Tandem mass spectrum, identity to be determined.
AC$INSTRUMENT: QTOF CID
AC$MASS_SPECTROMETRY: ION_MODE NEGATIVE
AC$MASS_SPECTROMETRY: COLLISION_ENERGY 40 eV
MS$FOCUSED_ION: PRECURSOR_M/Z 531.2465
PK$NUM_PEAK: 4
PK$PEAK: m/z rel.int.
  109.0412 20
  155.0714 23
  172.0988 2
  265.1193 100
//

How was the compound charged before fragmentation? [2M-H]-. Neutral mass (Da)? 266.1267. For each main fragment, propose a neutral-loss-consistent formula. 265.1193 C13H17N2O4-, 155.0714 C8H11O3-, 109.0412 C5H5N2O-. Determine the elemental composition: C13H18N2O4. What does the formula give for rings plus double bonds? 6. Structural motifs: carboxylic acid, amide. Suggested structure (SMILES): O=C(NCC(C(=O)O)C1CCOCC1)c1ccc[nH]1. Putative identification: 2-(oxan-4-yl)-3-[(1H-pyrrol-2-yl)formamido]propanoic acid.
